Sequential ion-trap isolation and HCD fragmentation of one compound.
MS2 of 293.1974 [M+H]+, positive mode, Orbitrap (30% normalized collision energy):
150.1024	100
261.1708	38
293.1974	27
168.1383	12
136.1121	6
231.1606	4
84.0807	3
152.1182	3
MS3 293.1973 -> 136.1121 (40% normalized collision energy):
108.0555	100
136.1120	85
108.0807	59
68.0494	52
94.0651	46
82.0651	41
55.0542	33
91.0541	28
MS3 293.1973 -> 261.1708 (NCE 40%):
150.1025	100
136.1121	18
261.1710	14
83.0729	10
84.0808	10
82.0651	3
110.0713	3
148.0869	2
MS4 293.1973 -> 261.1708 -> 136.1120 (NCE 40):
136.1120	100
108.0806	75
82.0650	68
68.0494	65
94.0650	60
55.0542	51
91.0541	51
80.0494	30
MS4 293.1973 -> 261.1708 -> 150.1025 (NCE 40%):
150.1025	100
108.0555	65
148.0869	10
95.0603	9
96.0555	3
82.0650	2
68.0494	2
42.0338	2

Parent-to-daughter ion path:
C15H25N4O2+ -(C6H11N3O2)-> C9H14N+
C15H25N4O2+ -(CH4O)-> C14H21N4O+ -(C5H7N3O)-> C9H14N+
C15H25N4O2+ -(CH4O)-> C14H21N4O+ -(C6H9NO)-> C8H12N3+
1. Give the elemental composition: C15H24N4O2
2. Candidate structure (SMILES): COC1CCCN(C2CCCN(c3cnn(C)c3)C2=O)C1
